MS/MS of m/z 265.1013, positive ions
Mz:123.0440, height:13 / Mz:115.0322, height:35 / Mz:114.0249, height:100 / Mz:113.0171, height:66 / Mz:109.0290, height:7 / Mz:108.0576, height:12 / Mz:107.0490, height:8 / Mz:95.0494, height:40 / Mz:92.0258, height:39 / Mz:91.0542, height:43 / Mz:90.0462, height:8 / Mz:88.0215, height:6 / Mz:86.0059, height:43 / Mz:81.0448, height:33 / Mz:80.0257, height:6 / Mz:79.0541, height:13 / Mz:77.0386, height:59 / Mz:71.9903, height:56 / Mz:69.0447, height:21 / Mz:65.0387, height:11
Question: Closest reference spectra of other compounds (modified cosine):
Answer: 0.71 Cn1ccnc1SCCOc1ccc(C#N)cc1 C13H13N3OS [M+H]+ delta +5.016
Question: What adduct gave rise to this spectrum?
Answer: [M+H]+
Question: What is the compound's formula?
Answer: C13H16N2O2S
Question: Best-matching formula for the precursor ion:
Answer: C13H17N2O2S+
Question: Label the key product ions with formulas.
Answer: 115.0322 C4H7N2S+; 114.0249 C4H6N2S+; 113.0171 C4H5N2S+; 95.0494 C6H7O+; 92.0258 C6H4O+; 91.0542 C7H7+; 81.0448 C4H5N2+; 77.0386 C6H5+
Question: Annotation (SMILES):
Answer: O(CCSc1nccn1C)c1ccc(OC)cc1
Question: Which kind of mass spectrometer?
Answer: Bruker timsTOF Pro 2
Question: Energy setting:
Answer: 60 eV
Question: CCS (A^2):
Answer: 159.9
